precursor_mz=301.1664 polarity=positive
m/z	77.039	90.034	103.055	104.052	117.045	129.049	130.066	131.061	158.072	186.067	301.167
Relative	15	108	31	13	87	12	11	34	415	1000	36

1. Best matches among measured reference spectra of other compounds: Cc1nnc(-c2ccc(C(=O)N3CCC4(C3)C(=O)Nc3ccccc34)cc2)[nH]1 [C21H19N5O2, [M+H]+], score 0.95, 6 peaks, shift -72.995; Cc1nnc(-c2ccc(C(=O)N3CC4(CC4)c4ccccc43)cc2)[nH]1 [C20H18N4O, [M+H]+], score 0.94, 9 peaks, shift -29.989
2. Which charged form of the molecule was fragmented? [M+H]+
3. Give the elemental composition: C16H20N4O2
4. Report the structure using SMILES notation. CCOC1CC(NC(=O)c2ccc(-c3nnc(C)[nH]3)cc2)C1
5. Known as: 4-(5-methyl-4H-1,2,4-triazol-3-yl)-N-[(1s,3s)-3-ethoxycyclobutyl]benzamide
6. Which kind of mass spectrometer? Bruker timsTOF Pro 2
7. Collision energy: stepped 20/40/60 eV
8. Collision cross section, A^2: 176.8
